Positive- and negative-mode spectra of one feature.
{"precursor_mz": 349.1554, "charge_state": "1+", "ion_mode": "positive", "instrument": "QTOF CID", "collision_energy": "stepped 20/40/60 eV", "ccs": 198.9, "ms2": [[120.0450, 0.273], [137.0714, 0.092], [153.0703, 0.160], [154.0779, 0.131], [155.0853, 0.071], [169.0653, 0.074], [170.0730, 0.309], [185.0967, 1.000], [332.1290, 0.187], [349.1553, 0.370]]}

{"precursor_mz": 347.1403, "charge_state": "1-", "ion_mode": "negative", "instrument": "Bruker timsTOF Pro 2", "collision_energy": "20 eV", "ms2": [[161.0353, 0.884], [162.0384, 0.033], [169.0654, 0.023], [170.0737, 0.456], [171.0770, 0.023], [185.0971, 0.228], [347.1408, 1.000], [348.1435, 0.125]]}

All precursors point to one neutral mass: 348.1481 from 349.1554 as [M+H]+, 348.1476 from 347.1403 as [M-H]-.
{"formula": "C21H20N2O3", "fragments": "from the [M+H]+ precursor, 332.1290 C21H18NO3+; 185.0967 C13H13O+; 170.0730 C12H10O+; 153.0703 C12H9+; 120.0450 C7H6NO+", "smiles": "COc1ccc2cc(C(C)C(=O)Nc3ccc(C(N)=O)cc3)ccc2c1", "name": "4-[2-(6-methoxynaphthalen-2-yl)propanamido]benzamide"}
